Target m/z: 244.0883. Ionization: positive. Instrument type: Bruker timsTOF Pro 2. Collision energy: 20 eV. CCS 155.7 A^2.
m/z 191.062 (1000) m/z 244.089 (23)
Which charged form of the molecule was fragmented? [M+H]+. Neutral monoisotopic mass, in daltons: 243.0808. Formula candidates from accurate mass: C13H10FN3O (+1.0 ppm), C8H19ClNO3P (+7.9 ppm), C8H13N5O2S (+8.3 ppm); 17 CHNOPSFCl formulas within 10 ppm. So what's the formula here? C13H10FN3O. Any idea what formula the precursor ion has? C13H11FN3O+. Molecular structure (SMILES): N#CCCn1nc(-c2ccc(F)cc2)ccc1=O.
